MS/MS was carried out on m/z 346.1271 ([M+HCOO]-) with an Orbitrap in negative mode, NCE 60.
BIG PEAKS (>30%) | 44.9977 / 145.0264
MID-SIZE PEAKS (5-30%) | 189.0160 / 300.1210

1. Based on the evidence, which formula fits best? C15H18F3NO2
2. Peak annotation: 300.1210 C15H17F3NO2-, 145.0264 C7H4F3-
3. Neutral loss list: CH2O2 (formic acid from the adduct) to 300.1210
4. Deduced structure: C(F)(F)(F)c1cccc(C(=O)NCC2(C)CCOCC2)c1
